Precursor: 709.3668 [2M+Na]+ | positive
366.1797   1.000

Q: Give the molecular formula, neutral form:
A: C19H25N3O3
Q: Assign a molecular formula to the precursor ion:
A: C38H50N6NaO6+
Q: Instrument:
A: Bruker timsTOF Pro 2
Q: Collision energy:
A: 20/40/60 eV combined
Q: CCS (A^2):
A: 278.2
